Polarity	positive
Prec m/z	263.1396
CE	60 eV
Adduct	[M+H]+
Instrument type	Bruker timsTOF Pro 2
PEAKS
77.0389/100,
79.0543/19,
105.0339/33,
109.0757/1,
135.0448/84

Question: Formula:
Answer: C14H18N2O3
Question: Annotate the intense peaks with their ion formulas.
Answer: 135.0448 C8H7O2+; 105.0339 C7H5O+; 77.0389 C6H5+
Question: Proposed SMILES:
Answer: CN(Cc1ccc2c(c1)OCO2)C(=O)C1CCNC1
